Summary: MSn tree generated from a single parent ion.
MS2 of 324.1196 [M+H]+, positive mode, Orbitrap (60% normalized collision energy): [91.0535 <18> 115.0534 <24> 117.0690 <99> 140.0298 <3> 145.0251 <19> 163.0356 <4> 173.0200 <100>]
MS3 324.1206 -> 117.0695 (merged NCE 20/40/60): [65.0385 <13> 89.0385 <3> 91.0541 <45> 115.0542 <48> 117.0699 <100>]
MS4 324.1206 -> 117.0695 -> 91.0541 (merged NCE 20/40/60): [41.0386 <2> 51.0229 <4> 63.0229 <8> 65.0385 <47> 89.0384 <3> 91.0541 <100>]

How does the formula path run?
C17H17F3NO2+ -(C8H8F3NO2)-> C9H9+ -(C2H2)-> C7H7+
Formula: C17H16F3NO2
Smiles: O=C(NCC(O)Cc1ccccc1)c1cccc(C(F)(F)F)c1
